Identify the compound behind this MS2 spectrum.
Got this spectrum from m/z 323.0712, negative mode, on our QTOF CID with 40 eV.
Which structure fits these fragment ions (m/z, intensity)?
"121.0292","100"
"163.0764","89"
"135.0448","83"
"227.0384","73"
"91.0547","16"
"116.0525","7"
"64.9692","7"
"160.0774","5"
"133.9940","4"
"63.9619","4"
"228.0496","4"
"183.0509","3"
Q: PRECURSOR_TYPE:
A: [M-H]-
Q: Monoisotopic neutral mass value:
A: 324.0780
Q: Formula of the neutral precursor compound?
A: C14H16N2O5S
Q: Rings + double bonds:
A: 8
Q: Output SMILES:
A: Cc1oncc1NS(=O)(=O)c1cc(C(=O)O)ccc1C(C)C
